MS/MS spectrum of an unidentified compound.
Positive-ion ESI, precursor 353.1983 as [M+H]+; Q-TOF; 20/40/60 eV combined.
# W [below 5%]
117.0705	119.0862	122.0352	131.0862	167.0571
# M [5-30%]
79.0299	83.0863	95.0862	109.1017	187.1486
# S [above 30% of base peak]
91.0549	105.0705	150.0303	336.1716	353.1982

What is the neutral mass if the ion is [M+H]+? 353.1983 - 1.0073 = 352.1910 Da.
We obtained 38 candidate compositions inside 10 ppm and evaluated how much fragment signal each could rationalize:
C17H25FN4O3 -0.1 ppm, 83%
C20H24N4O2 +3.1 ppm, 100%
C17H28N4O2S -6.5 ppm, 83%
Top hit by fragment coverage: C20H24N4O2 [+3.1 ppm, RDBE 11]
Main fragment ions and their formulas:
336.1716 C20H22N3O2+, loss of ammonia (H3N)
187.1486 C14H19+, loss of C6H6N4O2
150.0303 C6H4N3O2+, loss of C14H21N
109.1017 C8H13+, loss of C12H12N4O2
105.0705 C8H9+, loss of C12H16N4O2
95.0862 C7H11+, loss of C13H14N4O2
91.0549 C7H7+, loss of C13H18N4O2
83.0863 C6H11+, loss of C14H14N4O2
79.0299 C4H3N2+, loss of C16H22N2O2
Fragment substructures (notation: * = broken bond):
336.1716 *C(=O)c1nccnc1C(=O)NCC1(c2ccccc2)CCCCCC1
187.1486 *CC1(c2ccccc2)CCCCCC1
150.0303 *C(=O)c1nccnc1C(N)=O
109.1017 *CC1(*)CCCCCC1
The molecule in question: N2-[(1-phenylcycloheptyl)methyl]pyrazine-2,3-dicarboxamide (C20H24N4O2), SMILES NC(=O)c1nccnc1C(=O)NCC1(c2ccccc2)CCCCCC1.
